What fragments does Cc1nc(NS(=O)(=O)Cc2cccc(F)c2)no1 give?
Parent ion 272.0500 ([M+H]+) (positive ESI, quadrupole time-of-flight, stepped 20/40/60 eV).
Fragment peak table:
109.046 999 C7H6F+
137.052 254
83.030 228
124.056 199
95.030 59 C6H4F+
166.078 37
149.050 31
